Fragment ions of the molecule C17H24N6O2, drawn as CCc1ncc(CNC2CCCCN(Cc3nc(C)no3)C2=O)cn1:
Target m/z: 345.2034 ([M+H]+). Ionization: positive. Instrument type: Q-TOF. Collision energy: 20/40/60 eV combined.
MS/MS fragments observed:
mz,intensity,formula
94.066,28,C6H8N+
96.081,17,C6H10N+
98.097,6,C6H12N+
121.077,40,C7H9N2+
123.092,62,C7H11N2+
161.108,6,C10H13N2+
180.114,32,C9H14N3O+
204.150,10,C12H18N3+
223.120,12,C10H15N4O2+
234.135,4,
317.209,3,C16H25N6O+
345.204,100,C17H25N6O2+
Ion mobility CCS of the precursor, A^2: 174.9
